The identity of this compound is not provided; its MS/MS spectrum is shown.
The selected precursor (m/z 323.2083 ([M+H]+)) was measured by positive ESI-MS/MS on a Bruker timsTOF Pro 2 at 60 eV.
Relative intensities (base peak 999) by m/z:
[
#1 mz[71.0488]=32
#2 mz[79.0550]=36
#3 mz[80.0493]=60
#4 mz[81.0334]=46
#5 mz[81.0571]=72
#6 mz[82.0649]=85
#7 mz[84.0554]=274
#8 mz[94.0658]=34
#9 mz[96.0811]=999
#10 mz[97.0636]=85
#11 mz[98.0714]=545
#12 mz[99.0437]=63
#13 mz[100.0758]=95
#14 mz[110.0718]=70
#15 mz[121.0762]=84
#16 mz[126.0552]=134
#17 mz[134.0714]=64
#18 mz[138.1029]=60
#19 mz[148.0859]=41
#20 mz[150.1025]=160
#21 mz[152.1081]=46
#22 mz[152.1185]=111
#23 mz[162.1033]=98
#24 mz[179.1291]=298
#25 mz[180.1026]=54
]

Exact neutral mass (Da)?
322.2005
Looking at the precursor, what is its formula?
C16H27N4O3+
Major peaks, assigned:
179.1291 C9H15N4+, 98.0714 C4H8N3+, 96.0811 C6H10N+
Propose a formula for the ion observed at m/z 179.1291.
C9H15N4+
Mass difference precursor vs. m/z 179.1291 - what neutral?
C7H12O3
Give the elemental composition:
C16H26N4O3
Total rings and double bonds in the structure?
6
Groups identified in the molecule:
amide; alcohol; piperidine
SMILES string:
CCOC1CC(C(=O)N2CCCC(O)(Cc3nncn3C)C2)C1
